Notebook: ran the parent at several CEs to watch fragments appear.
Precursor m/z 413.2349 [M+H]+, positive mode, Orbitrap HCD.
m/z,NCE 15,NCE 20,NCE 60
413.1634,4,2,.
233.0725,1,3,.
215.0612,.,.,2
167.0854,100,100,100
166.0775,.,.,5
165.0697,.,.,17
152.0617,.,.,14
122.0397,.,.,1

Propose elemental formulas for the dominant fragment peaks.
167.0854 C13H11+, 165.0697 C13H9+
Best-fit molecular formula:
C26H28N4O
Give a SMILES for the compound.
c1ccccc1C(c1ccccc1)N1CCN(C(=O)c2cc(C)nc(C3CC3)n2)CC1
